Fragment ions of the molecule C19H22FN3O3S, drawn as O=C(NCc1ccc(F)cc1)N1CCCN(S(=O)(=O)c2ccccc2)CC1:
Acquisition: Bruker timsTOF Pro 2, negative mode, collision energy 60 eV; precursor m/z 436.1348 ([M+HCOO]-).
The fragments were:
mz,intensity
64.9708,4
77.0398,8
92.0493,10
141.0015,88
156.0127,100
182.0254,26
239.0867,30
CCS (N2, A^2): 192.1
